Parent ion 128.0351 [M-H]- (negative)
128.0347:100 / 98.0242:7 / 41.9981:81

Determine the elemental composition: C5H7NO3
MS2 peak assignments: 98.0242 C4H4NO2-, 41.9981 CNO-
Detected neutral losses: CH2O (formaldehyde) to 98.0242
What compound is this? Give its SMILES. O=C1CC(C(=O)O)CN1
Instrument: Orbitrap ID-X
Energy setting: NCE 20
